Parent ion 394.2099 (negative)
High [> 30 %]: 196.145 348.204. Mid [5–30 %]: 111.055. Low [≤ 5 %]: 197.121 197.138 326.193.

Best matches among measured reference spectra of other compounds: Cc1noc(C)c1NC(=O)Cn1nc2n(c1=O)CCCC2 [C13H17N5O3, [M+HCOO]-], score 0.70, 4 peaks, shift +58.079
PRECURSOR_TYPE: [M+HCOO]-
Formula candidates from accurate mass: C17H27N5O3 (+0.9 ppm), C16H31NO7 (+4.7 ppm), C15H26F3N5O (+7.9 ppm); 18 CHNOPSFCl formulas within 10 ppm
Candidate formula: C17H27N5O3
Assign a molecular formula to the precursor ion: C18H28N5O5-
Which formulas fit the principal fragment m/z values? 348.204 C17H26N5O3-; 196.145 C10H18N3O-; 111.055 C5H7N2O-
Instrument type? Bruker timsTOF Pro 2
Collision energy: stepped 20/40/60 eV
Collision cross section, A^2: 204.3
